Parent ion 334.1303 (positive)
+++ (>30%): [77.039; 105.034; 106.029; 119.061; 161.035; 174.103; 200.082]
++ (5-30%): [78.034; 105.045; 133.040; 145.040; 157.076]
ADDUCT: [M+H]+
NEUTRAL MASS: 333.1226
FORMULA: C18H15N5O2
SMILES: Cc1cnc(-c2cccc(NC(=O)c3cc(-c4ccco4)[nH]n3)c2)[nH]1
INSTRUMENT: Bruker timsTOF Pro 2
COLLISION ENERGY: 60 eV
CCS: 188.0
